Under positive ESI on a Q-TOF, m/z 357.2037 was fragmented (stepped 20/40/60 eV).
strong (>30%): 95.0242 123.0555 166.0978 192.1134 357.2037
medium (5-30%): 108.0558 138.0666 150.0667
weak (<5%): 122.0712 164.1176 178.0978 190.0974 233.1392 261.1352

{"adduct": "[M+H]+", "neutral_mass": "356.1961", "formula": "C18H24N6O2", "fragments": "192.1134 C10H14N3O+, 166.0978 C8H12N3O+, 150.0667 C7H8N3O+, 123.0555 C6H7N2O+, 95.0242 C4H3N2O+", "groups": "amide; morpholine; pyrrolidine; pyrazole; pyrimidine", "smiles": "CCn1cc(C(=O)N2CCOC(c3ccnc(N4CCCC4)n3)C2)cn1", "name": "4-(1-ethyl-1H-pyrazole-4-carbonyl)-2-[2-(pyrrolidin-1-yl)pyrimidin-4-yl]morpholine"}
